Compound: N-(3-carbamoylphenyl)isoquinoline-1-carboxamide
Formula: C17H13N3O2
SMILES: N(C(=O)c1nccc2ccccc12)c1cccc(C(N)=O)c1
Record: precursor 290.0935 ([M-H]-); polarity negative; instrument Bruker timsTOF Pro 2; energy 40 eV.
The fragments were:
30-100%: [161.0358]
5-30%: [118.0304, 128.0497, 144.0458]
0-5%: [102.0343, 143.0265, 203.0760, 217.0773, 262.0992, 290.0938]
